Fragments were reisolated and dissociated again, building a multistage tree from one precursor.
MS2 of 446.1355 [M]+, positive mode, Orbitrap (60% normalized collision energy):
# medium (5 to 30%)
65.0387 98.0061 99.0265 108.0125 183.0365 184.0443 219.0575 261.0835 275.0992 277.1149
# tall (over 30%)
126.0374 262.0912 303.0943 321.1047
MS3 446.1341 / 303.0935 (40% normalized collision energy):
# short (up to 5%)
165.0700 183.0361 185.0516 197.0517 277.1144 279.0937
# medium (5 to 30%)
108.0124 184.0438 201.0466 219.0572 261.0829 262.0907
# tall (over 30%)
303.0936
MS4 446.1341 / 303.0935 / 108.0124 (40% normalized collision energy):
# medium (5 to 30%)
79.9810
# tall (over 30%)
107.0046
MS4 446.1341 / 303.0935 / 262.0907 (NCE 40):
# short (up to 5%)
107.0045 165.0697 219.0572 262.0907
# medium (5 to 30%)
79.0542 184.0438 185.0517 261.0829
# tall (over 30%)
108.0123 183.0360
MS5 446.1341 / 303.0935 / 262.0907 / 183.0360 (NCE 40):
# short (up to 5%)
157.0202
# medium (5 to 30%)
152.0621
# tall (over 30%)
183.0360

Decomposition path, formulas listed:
C26H25NO2PS+, minus C6H9NOS gives C20H16OP+, minus C2HO gives C18H15P+, minus C6H7 gives C12H8P+
- Assigned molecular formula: C26H25NO2PS+
- SMILES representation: Cc1ncsc1CCOC(=O)C[P+](c1ccccc1)(c1ccccc1)c1ccccc1
